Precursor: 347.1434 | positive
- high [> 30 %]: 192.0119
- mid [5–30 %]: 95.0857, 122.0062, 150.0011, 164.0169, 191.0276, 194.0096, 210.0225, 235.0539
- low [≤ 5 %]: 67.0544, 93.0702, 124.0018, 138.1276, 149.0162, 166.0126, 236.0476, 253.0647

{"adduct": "[M+H]+", "candidate_formulas": "C16H27O4PS (-1.9 ppm), C18H22N2O3S (+2.9 ppm), C23H22OS (-8.7 ppm); 79 CHNOPSFCl formulas within 10 ppm", "formula": "C18H22N2O3S", "fragments": "235.0539 C11H11N2O2S+; 192.0119 C9H6NO2S+; 191.0276 C9H7N2OS+; 164.0169 C8H6NOS+; 150.0011 C7H4NOS+; 122.0062 C6H4NS+; 95.0857 C7H11+; 67.0544 C5H7+", "rdbe": "9", "smiles": "Cc1oc(-c2cccs2)nc1C(=O)N1CCOC2(CCCCC2)C1", "instrument": "Bruker timsTOF Pro 2", "collision_energy": "40 eV", "ccs": "183.8"}
